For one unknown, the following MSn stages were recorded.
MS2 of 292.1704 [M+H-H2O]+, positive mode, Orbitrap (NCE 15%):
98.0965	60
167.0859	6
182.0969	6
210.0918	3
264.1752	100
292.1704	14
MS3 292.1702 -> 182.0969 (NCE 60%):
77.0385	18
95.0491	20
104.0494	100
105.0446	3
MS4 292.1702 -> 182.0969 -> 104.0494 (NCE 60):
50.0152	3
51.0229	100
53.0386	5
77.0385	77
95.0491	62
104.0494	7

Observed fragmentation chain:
C20H22NO+ -(C7H10O)-> C13H12N+ -(C6H6)-> C7H6N+
formula	C20H23NO2
smiles	C(=O)(NC1CCCCC1)C(O)(c1ccccc1)c1ccccc1
name	Benzenamine, N-cyclohexyl-alpha-hydroxy-alpha-phenyl-
